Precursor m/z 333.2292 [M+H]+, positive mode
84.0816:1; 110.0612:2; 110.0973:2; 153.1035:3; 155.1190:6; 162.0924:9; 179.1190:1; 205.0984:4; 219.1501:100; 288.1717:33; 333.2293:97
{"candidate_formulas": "C18H28N4O2 (+2.1 ppm), C17H32O6 (+6.1 ppm), C16H27F3N4 (+9.5 ppm); 14 CHNOPSFCl formulas within 10 ppm", "formula": "C18H28N4O2", "name": "N,N-dimethyl-4-{[(2R,3S)-2-(pyridin-4-yl)oxan-3-yl]amino}piperidine-1-carboxamide", "smiles": "CN(C)C(=O)N1CCC(NC2CCCOC2c2ccncc2)CC1", "instrument": "Bruker timsTOF Pro 2", "collision_energy": "20 eV", "ccs": "176.4"}
